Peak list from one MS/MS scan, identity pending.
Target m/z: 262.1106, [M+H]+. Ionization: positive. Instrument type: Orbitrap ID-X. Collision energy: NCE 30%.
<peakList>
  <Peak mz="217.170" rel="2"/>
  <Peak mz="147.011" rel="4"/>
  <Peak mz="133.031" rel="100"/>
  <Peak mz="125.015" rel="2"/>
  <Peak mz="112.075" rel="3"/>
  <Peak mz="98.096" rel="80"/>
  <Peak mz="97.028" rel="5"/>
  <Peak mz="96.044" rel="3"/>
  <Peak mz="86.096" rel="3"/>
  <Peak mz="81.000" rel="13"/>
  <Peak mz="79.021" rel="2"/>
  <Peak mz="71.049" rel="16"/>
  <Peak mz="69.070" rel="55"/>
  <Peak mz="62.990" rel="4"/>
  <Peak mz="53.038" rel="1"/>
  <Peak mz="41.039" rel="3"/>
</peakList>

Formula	C11H19NO4S
Smiles	CS(=O)(=O)CC1(C(=O)NC2CCCC2)COC1
